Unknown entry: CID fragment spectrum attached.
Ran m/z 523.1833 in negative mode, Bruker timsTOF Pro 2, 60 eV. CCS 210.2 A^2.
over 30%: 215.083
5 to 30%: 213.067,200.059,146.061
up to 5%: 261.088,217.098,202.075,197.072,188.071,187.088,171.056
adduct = [2M-H]-
formula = C13H14N2O4
smiles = CN(CC(=O)O)C(=O)c1ccc2c(c1)CCC(=O)N2
